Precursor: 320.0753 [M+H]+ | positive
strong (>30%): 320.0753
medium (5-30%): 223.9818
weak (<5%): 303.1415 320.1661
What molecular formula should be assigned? C15H18BrN3. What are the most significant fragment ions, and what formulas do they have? 223.9818 C8H7BrN3+. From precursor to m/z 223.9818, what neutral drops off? C7H12. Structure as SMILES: C1CCCCC(Nc2ncnc3ccc(Br)cc23)C1. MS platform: Orbitrap ID-X. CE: NCE 20%.
